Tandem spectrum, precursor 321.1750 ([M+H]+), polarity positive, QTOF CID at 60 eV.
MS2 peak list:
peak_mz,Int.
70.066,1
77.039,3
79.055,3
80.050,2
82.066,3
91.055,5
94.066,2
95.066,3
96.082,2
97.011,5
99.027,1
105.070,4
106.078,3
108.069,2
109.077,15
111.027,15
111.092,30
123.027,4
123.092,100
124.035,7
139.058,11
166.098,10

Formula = C16H24N4OS
Smiles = C(NC(=O)NC(C)c1cc(C)sc1C)c1c(C)nn(C)c1C
